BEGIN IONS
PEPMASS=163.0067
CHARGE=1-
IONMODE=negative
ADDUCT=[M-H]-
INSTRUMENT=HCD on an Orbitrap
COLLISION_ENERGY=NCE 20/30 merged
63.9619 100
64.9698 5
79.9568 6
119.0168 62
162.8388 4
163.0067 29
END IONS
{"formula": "C5H8O4S", "smiles": "O=C(O)C1CCS(=O)(=O)C1", "name": "tetrahydrothiophene-3-carboxylic acid 1,1-dioxide"}
